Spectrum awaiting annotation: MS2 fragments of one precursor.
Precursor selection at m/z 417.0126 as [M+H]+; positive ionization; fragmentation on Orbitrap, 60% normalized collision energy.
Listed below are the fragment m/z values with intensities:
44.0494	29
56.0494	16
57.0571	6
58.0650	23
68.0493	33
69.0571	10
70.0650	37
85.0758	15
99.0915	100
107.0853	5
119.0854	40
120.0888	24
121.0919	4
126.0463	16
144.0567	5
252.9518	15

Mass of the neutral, [M+H]+ basis: 417.0126 - 1.0073 = 416.0053 Da
Allowing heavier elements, C15H17IN2O2S fits at -0.5 ppm (RDBE 8).
Fragment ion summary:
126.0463 C10H6+, loss of C5H12IN2O2S
99.0915 C5H11N2+, loss of C10H7IO2S
85.0758 C4H9N2+, loss of C11H9IO2S
70.0650 C4H8N+, loss of C11H10INO2S
69.0571 C4H7N+, loss of C11H11INO2S
68.0493 C4H6N+, loss of C11H12INO2S
58.0650 C3H8N+, loss of C12H10INO2S
56.0494 C3H6N+, loss of C12H12INO2S
44.0494 C2H6N+, loss of C13H12INO2S
Based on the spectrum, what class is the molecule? Naphthalene sulfonic acids and derivatives
Verdict: ML-7, formula C15H17IN2O2S, SMILES O=S(=O)(c1cccc2c(I)cccc12)N1CCCNCC1.
